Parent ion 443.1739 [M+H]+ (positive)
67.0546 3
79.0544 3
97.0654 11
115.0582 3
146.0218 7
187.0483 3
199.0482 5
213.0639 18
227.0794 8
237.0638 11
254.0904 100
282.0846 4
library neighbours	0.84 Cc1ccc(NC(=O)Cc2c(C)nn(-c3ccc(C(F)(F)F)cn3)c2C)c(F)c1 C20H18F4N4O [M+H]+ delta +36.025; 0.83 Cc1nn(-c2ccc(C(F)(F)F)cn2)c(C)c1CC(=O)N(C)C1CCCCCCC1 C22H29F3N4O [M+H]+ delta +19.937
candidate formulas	C20H25F3N4O2S (+3.6 ppm), C16H29Cl2F5N4 (-5.2 ppm), C19H36ClO5PS (-9.8 ppm); 219 CHNOPSFCl formulas within 10 ppm
formula	C20H25F3N4O2S
precursor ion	C20H26F3N4O2S+
smiles	CSC1(CNC(=O)Cc2c(C)nn(-c3ccc(C(F)(F)F)cn3)c2C)CCOCC1
instrument	Bruker timsTOF Pro 2
collision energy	60 eV
ccs	211.3
